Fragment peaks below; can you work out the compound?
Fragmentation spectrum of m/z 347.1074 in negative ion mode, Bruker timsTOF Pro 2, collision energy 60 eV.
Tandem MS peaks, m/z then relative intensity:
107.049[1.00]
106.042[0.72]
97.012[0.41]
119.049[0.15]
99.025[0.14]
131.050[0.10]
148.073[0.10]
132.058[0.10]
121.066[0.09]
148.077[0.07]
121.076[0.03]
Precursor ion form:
[M+HCOO]-
Which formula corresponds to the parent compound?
C16H18N2O2S
Structure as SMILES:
Cc1ccsc1CNC(=O)NC1COc2ccccc2C1
Give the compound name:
1-(3,4-dihydro-2H-1-benzopyran-3-yl)-3-[(3-methylthiophen-2-yl)methyl]urea
